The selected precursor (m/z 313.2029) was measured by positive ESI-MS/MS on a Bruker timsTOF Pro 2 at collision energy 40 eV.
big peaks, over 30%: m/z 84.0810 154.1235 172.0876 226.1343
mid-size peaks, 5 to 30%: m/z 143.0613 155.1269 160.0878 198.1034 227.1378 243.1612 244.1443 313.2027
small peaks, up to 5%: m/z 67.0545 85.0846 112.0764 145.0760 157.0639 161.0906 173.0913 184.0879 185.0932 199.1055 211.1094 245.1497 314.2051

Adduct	[M+H]+
Formula	C18H24N4O
Fragments	226.1343 C14H16N3+; 154.1235 C9H16NO+; 84.0810 C5H10N+
Smiles	Cc1cccc2c(N3CCCC(NC(=O)C(C)C)C3)ncnc12
